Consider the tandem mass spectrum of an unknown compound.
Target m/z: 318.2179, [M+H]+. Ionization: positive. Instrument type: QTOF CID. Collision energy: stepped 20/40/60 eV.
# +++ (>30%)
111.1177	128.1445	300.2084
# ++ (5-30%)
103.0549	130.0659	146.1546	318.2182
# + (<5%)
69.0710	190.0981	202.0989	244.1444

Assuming [M+H]+, subtracting the adduct gives 318.2179 - 1.0073 = 317.2106 Da for the neutral.
At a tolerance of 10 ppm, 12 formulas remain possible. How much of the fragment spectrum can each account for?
C18H27N3O2 +0.9 ppm, 99%
C8H25F2N9O2 +2.2 ppm, 72%
C15H28FN3O3 -2.7 ppm, 83%
C11H24FN9O +5.8 ppm, 84%
C14H23N9 +9.4 ppm, 74%
In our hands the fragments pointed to C18H27N3O2: +0.9 ppm, RDBE 7.
Assign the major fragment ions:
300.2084 C18H26N3O+, loss of water (H2O)
146.1546 C8H20NO+, loss of C10H8N2O
130.0659 C9H8N+, loss of C9H20N2O2
128.1445 C8H18N+, loss of C10H10N2O2
111.1177 C8H15+, loss of C10H13N3O2
Matched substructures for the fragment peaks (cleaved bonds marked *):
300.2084 *C(C(C)C)C(C)(C)CNC(=O)NC(C)c1cccc(C#N)c1
146.1546 *NCC(C)(C)C(O)C(C)C
130.0659 *C(C)c1cccc(C#N)c1
128.1445 *NCC(C)(C)C(*)C(C)C
What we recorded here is 1-[1-(3-cyanophenyl)ethyl]-3-(3-hydroxy-2,2,4-trimethylpentyl)urea, with formula C18H27N3O2 and SMILES C(C)(C)(CNC(=O)NC(C)c1cccc(C#N)c1)C(O)C(C)C.
